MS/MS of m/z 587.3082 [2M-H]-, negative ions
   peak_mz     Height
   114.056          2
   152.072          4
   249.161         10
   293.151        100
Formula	C15H22N2O4
Precursor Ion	C30H43N4O8-
Smiles	O=C(O)C1CCN(C(=O)C2CC(=O)N(C3CCCC3)C2)C1
Instrument	Bruker timsTOF Pro 2
Collision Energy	40 eV
Ccs	238.4
